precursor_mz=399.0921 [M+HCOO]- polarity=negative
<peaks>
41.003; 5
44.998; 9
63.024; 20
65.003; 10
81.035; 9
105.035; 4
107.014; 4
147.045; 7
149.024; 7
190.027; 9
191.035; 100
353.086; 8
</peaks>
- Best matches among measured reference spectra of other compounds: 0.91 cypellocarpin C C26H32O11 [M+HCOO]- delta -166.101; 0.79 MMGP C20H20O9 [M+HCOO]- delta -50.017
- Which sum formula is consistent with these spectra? C16H18O9
- Annotated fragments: 191.035 C10H7O4-, 190.027 C10H6O4-, 149.024 C8H5O3-, 147.045 C9H7O2-, 81.035 C5H5O-, 65.003 C4HO-, 44.998 CHO2-, 41.003 C2HO-
- So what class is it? Carbohydrates and carbohydrate conjugates
- Annotation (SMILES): Cc1cc(=O)c2c(O)cc(OC3OC(CO)C(O)C(O)C3O)cc2o1
- Best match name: Undulatoside A
- Which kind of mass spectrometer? Orbitrap ID-X, MSn scans merged into one pseudo-MS2
- Collision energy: stepped or merged NCE 15/20/40/60
